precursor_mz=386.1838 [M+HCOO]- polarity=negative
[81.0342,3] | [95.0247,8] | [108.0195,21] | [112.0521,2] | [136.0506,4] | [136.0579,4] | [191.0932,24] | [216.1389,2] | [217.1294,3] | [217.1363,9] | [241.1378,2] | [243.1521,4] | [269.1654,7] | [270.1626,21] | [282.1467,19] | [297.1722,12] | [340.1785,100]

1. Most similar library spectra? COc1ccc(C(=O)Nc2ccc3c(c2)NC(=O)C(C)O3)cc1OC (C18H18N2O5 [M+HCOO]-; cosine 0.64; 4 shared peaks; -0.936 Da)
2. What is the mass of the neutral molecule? 341.1852
3. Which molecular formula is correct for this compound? C18H23N5O2
4. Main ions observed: 340.1785 C18H22N5O2-, 191.0932 C9H11N4O-, 108.0195 C4H2N3O-
5. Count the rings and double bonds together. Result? 10
6. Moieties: amide, tertiary amine, benzene ring, pyrrolidine, pyrazole
7. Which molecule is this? (3S,4S)-1-benzyl-N-[1-(carbamoylmethyl)-1H-pyrazol-4-yl]-4-methylpyrrolidine-3-carboxamide
8. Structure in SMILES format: CC1CN(Cc2ccccc2)CC1C(=O)Nc1cnn(CC(N)=O)c1
9. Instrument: Bruker timsTOF Pro 2
10. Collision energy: 40 eV
11. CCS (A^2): 274.3
